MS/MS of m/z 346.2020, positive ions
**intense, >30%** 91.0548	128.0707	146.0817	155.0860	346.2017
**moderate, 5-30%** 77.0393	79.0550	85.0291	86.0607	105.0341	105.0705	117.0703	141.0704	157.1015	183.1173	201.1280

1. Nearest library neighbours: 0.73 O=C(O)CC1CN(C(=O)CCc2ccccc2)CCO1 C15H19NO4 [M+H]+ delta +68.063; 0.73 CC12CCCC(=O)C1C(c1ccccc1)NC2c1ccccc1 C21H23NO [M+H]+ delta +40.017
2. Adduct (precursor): [M+H]+
3. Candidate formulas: C20H27NO4 (+2.1 ppm), C18H32FNS2 (-3.8 ppm), C15H28ClN5O2 (+4.6 ppm); 28 CHNOPSFCl formulas within 10 ppm
4. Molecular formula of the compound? C20H27NO4
5. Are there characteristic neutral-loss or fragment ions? 91.0548 = benzyl/tropylium
6. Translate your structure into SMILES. O=C(O)CC1CN(C(=O)CC2CCC(c3ccccc3)CC2)CCO1
7. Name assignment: 2-{4-[2-(4-phenylcyclohexyl)acetyl]morpholin-2-yl}acetic acid
8. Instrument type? Bruker timsTOF Pro 2
9. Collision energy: 20/40/60 eV combined
10. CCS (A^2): 189.3
